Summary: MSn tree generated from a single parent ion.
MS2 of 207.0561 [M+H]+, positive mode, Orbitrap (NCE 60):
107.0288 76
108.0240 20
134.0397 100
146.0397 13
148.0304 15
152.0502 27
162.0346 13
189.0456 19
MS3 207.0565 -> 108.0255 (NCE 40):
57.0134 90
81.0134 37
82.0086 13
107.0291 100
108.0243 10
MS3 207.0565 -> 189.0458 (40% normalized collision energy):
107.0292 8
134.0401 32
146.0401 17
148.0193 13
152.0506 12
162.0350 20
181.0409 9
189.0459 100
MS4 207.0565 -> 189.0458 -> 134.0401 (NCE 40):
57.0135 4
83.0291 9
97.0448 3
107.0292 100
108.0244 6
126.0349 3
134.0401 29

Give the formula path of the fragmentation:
C10H8FN2O2+ -(H2O)-> C10H6FN2O+ -(C2HNO)-> C8H5FN+
- Top-ranked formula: C10H7FN2O2
- Which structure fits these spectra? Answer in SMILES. O=C(O)c1cc(F)ccc1-n1cccn1
- Identify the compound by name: 5-FLUORO-2-(1H-PYRAZOL-1-YL)BENZOIC ACID
